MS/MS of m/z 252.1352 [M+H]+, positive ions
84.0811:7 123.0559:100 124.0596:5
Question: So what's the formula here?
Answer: C12H17N3O3
Question: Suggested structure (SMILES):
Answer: Cc1cc(C(=O)N(C2CC2)C(C)C(=O)O)nn1C
Question: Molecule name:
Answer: 2-[N-cyclopropyl-1-(1,5-dimethyl-1H-pyrazol-3-yl)formamido]propanoic acid
Question: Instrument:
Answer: Bruker timsTOF Pro 2
Question: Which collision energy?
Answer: 20 eV
